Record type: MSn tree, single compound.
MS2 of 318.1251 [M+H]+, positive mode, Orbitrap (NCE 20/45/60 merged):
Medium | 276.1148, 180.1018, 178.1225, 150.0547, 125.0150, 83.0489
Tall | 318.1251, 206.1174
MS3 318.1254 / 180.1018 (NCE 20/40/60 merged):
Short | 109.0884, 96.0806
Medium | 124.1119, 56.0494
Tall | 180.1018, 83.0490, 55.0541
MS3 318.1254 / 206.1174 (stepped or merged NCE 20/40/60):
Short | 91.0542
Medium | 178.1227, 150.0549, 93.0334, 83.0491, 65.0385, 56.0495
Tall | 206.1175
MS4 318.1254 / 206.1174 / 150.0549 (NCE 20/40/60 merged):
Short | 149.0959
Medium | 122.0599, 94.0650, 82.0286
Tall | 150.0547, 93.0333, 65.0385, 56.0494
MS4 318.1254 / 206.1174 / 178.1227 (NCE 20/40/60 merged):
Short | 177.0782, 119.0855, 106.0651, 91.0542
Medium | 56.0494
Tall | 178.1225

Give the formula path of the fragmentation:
C18H21ClNO2+, minus C8H7Cl gives C10H14NO2+
C18H21ClNO2+, minus C6H5Cl gives C12H16NO2+, minus C4H8 gives C8H8NO2+
C18H21ClNO2+, minus C6H5Cl gives C12H16NO2+, minus CO gives C11H16NO+
What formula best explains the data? C18H20ClNO2. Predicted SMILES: CN1C(=O)CC(c2ccc(Cl)cc2)C2=C1CC(C)(C)CC2=O. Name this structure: 4-(4-chlorophenyl)-1,7,7-trimethyl-4,6,7,8-tetrahydro-2,5(1H,3H)-quinolinedione.
